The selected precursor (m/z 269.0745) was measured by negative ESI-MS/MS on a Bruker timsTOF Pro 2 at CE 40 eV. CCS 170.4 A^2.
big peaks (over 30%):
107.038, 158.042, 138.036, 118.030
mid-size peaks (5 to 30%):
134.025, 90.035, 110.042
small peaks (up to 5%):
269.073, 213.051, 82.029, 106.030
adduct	[M-H]-
formula	C12H12F2N2O3
smiles	O=C1CCC(C(=O)Nc2ccc(OC(F)F)cc2)N1
